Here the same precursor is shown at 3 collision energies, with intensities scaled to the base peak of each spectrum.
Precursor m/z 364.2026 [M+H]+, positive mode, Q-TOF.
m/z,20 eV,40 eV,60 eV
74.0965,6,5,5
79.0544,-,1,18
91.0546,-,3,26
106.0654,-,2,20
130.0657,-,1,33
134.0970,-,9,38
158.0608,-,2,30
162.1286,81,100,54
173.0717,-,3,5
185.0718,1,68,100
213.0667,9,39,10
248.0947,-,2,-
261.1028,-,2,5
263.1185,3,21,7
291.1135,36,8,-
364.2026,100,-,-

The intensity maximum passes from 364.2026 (C22H26N3O2+) at low energy to 185.0718 (C11H9N2O+) at high energy.
Major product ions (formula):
291.1135 C18H15N2O2+, 263.1185 C17H15N2O+, 213.0667 C12H9N2O2+, 185.0718 C11H9N2O+, 162.1286 C11H16N+, 158.0608 C10H8NO+, 134.0970 C9H12N+, 130.0657 C9H8N+
Determine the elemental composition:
C22H25N3O2
Proposed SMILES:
CCN(CC)C(C(=O)Nc1cc(-c2ncco2)ccc1C)c1ccccc1
Compound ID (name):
2-(diethylamino)-N-[2-methyl-5-(1,3-oxazol-2-yl)phenyl]-2-phenylacetamide
